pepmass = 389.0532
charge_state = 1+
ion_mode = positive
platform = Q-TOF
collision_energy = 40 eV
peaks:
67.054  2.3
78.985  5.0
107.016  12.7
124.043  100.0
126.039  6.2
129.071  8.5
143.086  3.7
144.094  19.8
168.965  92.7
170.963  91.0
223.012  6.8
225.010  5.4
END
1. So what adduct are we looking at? [M+H]+
2. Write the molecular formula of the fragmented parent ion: C15H22BrN2O3S+
3. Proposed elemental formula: C15H21BrN2O3S
4. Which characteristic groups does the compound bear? urea; benzene ring; aryl bromide
5. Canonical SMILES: CS(=O)(=O)CCNC(=O)NC(c1ccc(Br)cc1)C1CCC1
